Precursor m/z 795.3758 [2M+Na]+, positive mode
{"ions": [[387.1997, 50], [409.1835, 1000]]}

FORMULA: C18H25F3N4O2
PRECURSOR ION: C36H50F6N8NaO4+
INSTRUMENT: Bruker timsTOF Pro 2
COLLISION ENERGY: 40 eV
CCS: 251.9
